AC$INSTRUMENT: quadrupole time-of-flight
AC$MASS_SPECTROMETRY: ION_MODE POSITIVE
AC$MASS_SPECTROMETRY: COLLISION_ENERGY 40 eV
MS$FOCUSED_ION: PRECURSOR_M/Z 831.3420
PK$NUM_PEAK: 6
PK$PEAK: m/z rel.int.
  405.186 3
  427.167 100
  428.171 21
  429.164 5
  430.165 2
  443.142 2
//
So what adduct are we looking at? [2M+Na]+
Neutral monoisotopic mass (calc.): 404.1770
Elemental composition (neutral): C21H28N2O4S
